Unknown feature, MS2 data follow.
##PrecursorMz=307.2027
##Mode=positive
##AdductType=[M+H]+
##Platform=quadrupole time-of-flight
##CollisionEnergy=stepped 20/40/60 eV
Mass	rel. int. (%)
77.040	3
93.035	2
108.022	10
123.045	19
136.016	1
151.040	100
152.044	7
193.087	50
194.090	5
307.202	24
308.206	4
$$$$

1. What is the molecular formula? C17H26N2O3
2. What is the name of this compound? ({1-[3-methoxy-4-(propan-2-yloxy)benzoyl]pyrrolidin-3-yl}methyl)(methyl)amine
3. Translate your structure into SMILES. CNCC1CCN(C(=O)c2ccc(OC(C)C)c(OC)c2)C1
